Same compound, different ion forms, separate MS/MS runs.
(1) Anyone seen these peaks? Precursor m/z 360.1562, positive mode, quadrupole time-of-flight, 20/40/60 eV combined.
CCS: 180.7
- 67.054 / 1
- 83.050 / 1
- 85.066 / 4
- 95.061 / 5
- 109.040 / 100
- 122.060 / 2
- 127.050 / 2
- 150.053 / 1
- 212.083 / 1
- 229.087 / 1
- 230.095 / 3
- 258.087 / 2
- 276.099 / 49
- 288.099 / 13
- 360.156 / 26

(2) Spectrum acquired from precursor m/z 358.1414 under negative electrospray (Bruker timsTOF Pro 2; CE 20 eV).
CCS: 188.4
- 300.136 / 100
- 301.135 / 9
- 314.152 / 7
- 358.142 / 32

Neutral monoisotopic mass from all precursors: 359.1489 from 360.1562 as [M+H]+, 359.1487 from 358.1414 as [M-H]-.
1. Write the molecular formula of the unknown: C18H21N3O5
2. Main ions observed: from the [M-H]- precursor, 314.152 C17H20N3O3-, 300.136 C16H18N3O3-
3. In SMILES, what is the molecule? C(=O)(O)COc1cccc(NC(=O)c2cc(C)nn2C2CCOCC2)c1
4. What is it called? 2-{3-[3-methyl-1-(oxan-4-yl)-1H-pyrazole-5-amido]phenoxy}acetic acid
